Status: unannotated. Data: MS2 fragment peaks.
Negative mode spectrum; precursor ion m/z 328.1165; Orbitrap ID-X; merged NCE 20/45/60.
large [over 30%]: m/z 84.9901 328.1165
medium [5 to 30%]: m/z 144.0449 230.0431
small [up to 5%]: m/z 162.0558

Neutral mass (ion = [M-H]-): 328.1165 + 1.0073 = 329.1238 Da.
Filtering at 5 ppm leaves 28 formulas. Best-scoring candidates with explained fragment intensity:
C16H18F3NO3 -0.3 ppm, 100%
C11H19ClF3N5O +2.3 ppm, 92%
C9H18F3N7OS -2.4 ppm, 90%
C10H19F3N5O2P +2.8 ppm, 83%
C13H19F4NO4 -3.8 ppm, 74%
The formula C16H18F3NO3 best accounts for the observed fragments, at -0.3 ppm and RDBE 7.
The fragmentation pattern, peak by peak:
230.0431 C10H7F3NO2-, loss of C6H10O
144.0449 C9H6NO-, loss of C7H11F3O2
84.9901 CF3O-, loss of C15H17NO2
What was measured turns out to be O=C(NC1CCC12CCOCC2)c1cccc(OC(F)(F)F)c1, i.e. C16H18F3NO3.
